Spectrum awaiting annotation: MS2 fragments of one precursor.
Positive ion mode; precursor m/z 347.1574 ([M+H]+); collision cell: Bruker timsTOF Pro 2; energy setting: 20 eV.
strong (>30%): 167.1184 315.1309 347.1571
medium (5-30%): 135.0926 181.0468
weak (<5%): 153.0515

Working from [M+H]+: M = 347.1574 - 1.0073 = 346.1501 Da.
formula_candidates=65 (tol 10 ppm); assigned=C19H20F2N2O2; error=+2.4 ppm; rdbe=10
How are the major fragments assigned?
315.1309 C18H17F2N2O+, loss of methanol (CH4O)
181.0468 C10H7F2O+, loss of C9H14N2O
167.1184 C9H15N2O+, loss of C10H6F2O
Annotation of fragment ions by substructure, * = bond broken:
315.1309 *CCN(Cc1ccccn1)C(=O)C1CC1c1ccc(F)cc1F
181.0468 *C(=O)C1CC1c1ccc(F)cc1F
167.1184 *N(CCOC)Cc1ccccn1
The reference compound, COCCN(Cc1ccccn1)C(=O)C1CC1c1ccc(F)cc1F, has the formula C19H20F2N2O2.
